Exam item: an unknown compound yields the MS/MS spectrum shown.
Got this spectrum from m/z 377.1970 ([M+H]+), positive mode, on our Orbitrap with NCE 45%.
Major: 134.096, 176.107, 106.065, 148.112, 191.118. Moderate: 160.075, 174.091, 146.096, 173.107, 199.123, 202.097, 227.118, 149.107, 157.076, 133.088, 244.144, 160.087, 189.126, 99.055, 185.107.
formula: C22H24N4O2
smiles: CN(C)c1cccc(CCc2nc(C3CC(=O)N(c4ccccc4)C3)no2)c1
